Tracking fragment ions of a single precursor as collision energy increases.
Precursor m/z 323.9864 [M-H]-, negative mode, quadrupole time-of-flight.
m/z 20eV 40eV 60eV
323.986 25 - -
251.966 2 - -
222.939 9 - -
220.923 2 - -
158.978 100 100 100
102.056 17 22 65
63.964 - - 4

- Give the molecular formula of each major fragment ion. 158.978 C7H5Cl2-; 102.056 C4H8NO2-
- Based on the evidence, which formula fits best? C11H13Cl2NO4S
- Can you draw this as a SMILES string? Clc1cccc(Cl)c1CS(=O)(=O)N(C)C(C)C(=O)O
